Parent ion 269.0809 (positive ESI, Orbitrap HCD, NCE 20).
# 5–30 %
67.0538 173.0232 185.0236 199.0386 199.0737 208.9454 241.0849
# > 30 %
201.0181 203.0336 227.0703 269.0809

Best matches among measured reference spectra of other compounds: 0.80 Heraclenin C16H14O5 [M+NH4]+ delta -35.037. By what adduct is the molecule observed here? [M+H-2H2O]+. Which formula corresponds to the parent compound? C16H16O6. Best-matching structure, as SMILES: CC(C)(O)C(O)COc1c2occc2cc2ccc(=O)oc12. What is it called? Heraclenol.
